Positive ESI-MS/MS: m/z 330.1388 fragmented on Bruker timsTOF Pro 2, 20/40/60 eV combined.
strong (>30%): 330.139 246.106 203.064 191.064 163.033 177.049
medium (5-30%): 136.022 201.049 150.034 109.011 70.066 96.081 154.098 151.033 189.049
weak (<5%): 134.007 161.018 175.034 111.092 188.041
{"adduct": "[M+H]+", "neutral_mass": "329.1310", "formula": "C16H19N5OS", "smiles": "Cc1nc(CN2CCCN(c3nc4ccccc4s3)CC2)no1"}
